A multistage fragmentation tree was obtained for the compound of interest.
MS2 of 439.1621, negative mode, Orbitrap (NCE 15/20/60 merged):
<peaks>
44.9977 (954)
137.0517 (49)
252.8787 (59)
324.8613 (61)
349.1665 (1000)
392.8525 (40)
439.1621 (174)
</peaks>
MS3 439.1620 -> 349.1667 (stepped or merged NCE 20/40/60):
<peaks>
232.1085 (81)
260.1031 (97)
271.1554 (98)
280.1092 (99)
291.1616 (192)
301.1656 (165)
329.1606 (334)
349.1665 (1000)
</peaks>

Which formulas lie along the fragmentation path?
C19H24FN4O7- -(C2H2O4)-> C17H22FN4O3-
- State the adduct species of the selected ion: [M+HCOO]-
- Neutral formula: C18H23FN4O5
- Assigned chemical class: Organoheterocyclic compounds > Diazinanes > Piperazines
- Record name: Eperezolid
- Translate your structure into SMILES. CC(=O)NCC1CN(c2ccc(N3CCN(C(=O)CO)CC3)c(F)c2)C(=O)O1
